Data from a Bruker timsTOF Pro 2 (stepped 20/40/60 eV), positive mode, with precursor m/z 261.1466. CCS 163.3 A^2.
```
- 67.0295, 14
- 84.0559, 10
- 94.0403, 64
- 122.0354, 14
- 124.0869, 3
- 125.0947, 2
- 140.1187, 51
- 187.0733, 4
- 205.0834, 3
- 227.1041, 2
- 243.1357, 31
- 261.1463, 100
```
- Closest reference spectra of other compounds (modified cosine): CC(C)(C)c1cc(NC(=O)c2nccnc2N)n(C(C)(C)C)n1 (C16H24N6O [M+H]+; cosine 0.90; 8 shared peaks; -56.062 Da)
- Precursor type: [M+H]+
- Formulas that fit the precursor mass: C14H19F3O (+2.0 ppm), C11H20F4O2 (-2.4 ppm), C12H16N6O (+2.9 ppm), C12H24N2S2 (+4.7 ppm), C7H16F4N6 (+7.9 ppm); 13 CHNOPSFCl formulas within 10 ppm
- From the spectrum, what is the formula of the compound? C12H16N6O
- Best-matching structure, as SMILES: CC(C)(C)c1cc(NC(=O)c2nccnc2N)[nH]n1
